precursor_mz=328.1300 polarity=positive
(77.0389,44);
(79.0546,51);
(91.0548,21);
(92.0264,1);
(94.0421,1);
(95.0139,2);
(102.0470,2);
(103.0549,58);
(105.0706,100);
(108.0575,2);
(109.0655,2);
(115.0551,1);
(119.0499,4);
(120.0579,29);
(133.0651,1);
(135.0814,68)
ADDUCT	[M+H]+
NEUTRAL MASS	327.1219
FORMULA	C17H17N3O4
FRAGMENTS	135.0814 C9H11O+; 119.0499 C8H7O+; 105.0706 C8H9+; 103.0549 C8H7+; 91.0548 C7H7+; 79.0546 C6H7+; 77.0389 C6H5+
SMILES	COc1ccc(C(C)C(=O)NCc2noc(-c3ccco3)n2)cc1
INSTRUMENT	Bruker timsTOF Pro 2
COLLISION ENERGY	60 eV
CCS	178.9
